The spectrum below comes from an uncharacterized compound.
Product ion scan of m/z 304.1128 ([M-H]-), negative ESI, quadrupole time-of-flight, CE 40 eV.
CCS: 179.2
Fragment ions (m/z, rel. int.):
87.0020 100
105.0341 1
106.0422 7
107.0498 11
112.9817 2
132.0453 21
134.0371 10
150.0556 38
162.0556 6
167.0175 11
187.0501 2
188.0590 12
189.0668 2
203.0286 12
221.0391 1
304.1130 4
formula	C15H19N3O2S
groups	amide, phenol, benzene ring
smiles	Cc1cccc(C(=O)NCc2nnc(C(C)(C)C)s2)c1O
